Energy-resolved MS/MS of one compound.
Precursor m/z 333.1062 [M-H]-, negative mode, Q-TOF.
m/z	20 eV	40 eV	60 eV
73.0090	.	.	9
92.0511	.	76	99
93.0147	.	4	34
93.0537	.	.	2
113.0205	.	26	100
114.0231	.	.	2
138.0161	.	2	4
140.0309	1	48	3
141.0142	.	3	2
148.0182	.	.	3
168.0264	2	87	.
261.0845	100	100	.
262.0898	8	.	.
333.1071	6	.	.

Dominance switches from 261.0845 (C14H11F2N2O-) to 113.0205 (C6H3F2-) across the collision energy range.
FORMULA: C17H16F2N2O3
SMILES: c1nc(C)ccc1C(=O)N(CCC(=O)O)Cc1ccc(F)c(F)c1
NAME: 3-{N-[(3,4-difluorophenyl)methyl]-1-(6-methylpyridin-3-yl)formamido}propanoic acid
